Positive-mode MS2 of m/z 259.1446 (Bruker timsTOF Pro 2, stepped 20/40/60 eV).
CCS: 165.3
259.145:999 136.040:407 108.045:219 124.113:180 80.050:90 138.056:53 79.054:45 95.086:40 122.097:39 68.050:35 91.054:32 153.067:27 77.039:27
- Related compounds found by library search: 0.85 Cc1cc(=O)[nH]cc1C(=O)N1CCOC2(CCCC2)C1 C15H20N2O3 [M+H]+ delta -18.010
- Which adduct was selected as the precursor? [M+H]+
- What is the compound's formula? C15H18N2O2
- Output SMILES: [nH]1cc(C(=O)N2CC3CC=CCC3C2)c(C)cc1=O
